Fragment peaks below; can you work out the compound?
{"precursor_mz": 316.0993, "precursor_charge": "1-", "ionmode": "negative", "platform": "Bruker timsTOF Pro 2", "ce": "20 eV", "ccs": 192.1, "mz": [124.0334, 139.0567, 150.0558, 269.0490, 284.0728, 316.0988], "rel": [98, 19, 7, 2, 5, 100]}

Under [M-H]-, neutral M equals 316.0993 + 1.0073 = 317.1066 Da.
Candidate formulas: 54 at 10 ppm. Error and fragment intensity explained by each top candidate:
C17H16FNO4 +0.8 ppm, 100%
C13H15N7OS +2.2 ppm, 100%
C14H17F2NO5 -2.8 ppm, 100%
C20H15NO3 +4.4 ppm, 100%
C10H13F2N7O3 +5.6 ppm, 100%
Fragment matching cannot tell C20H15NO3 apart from C17H16FNO4; the correct formula is C17H16FNO4 (+0.8 ppm, RDBE 10).
Top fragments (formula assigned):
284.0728 C16H11FNO3-, loss of methanol (CH4O)
150.0558 C8H8NO2-, loss of C9H7FO2
139.0567 C8H8FO-, loss of C9H7NO3
124.0334 C7H5FO-, loss of C10H10NO3
Pieces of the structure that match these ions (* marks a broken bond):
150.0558 *Nc1ccc(C(=O)OC)cc1
139.0567 *Cc1ccc(OC)c(F)c1
124.0334 *c1ccc(OC)c(F)c1
The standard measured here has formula C17H16FNO4 and structure COC(=O)c1ccc(NC(=O)Cc2ccc(OC)c(F)c2)cc1.
